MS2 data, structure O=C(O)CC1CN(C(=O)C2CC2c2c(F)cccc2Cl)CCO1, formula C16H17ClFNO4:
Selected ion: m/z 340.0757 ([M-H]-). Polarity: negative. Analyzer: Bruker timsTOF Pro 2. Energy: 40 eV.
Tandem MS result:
(213.012, 100%)
(149.016, 17%) = C9H6Cl-
(133.045, 6%) = C9H6F-
(193.008, 4%)
(128.992, 3%) = C6H3ClF-
(169.020, 2%)
(214.022, 2%)
(193.003, 2%)
CCS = 177.2
